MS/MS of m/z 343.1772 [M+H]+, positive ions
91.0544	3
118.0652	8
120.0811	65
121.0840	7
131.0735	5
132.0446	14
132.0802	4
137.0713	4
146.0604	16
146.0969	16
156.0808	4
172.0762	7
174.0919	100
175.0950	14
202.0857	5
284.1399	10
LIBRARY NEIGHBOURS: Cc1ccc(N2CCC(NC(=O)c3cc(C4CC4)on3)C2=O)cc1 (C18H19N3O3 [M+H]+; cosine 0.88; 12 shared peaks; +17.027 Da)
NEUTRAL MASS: 342.1692
CANDIDATE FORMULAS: C18H22N4O3 (+2.1 ppm), C16H24F2N4S (+2.8 ppm), C18H30O2S2 (+3.5 ppm), C18H25ClF2N2 (+7.3 ppm), C15H26N4O3S (-7.7 ppm); 47 CHNOPSFCl formulas within 10 ppm
FORMULA: C18H22N4O3
PRECURSOR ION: C18H23N4O3+
FRAGMENTS: 174.0919 C11H12NO+; 146.0969 C10H12N+; 146.0604 C9H8NO+; 132.0446 C8H6NO+; 120.0811 C8H10N+
GROUPS: amide; lactam; benzene ring
SMILES: CC(=O)NC(C)(C)c1noc(C2CC(=O)N(c3ccc(C)cc3)C2)n1
INSTRUMENT: Bruker timsTOF Pro 2
COLLISION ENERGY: 40 eV
CCS: 176.4
